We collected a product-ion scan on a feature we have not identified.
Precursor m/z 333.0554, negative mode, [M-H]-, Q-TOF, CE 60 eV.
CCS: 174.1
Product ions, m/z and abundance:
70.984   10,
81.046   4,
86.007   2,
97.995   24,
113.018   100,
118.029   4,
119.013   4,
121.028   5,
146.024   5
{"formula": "C15H14N2O5S", "groups": "carboxylic acid; amide; benzene ring; thiazole", "smiles": "c1sc(CNC(=O)Cc2ccc3c(c2)OCCO3)nc1C(=O)O", "name": "2-{[2-(2,3-dihydro-1,4-benzodioxin-6-yl)acetamido]methyl}-1,3-thiazole-4-carboxylic acid"}
